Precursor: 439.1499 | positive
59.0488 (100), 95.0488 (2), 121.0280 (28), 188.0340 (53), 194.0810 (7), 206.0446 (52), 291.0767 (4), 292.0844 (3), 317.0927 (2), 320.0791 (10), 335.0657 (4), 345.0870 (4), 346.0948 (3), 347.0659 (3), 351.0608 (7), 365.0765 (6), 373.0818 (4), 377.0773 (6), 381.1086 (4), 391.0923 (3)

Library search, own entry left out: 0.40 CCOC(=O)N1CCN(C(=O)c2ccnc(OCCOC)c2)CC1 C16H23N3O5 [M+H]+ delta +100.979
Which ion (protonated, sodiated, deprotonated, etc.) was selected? [M+H]+
Formula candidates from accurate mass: C23H22N2O7 (-0.2 ppm), C23H28ClFO3S (-1.3 ppm), C25H27O3PS (+1.8 ppm), C18H25F3N2O5S (-2.3 ppm), C22H17F3N6O (+2.4 ppm); 129 CHNOPSFCl formulas within 5 ppm
What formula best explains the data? C23H22N2O7
Formula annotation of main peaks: 377.0773 C20H13N2O6+, 365.0765 C19H13N2O6+, 320.0791 C18H12N2O4+, 121.0280 C7H5O2+, 59.0488 C3H7O+
Assigned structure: COCCn1c(-c2cc(OC)c(OC)c(OC)c2)nc2oc3ccccc3c(=O)c2c1=O
MS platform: Orbitrap ID-X
CE: NCE 60
